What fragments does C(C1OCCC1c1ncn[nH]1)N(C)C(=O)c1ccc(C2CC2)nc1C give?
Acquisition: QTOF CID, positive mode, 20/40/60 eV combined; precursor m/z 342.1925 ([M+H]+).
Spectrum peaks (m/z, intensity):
(160.076, 100) (342.193, 79) (132.081, 63) (117.058, 44) (131.073, 8) (105.070, 7)
Collision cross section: 181.5
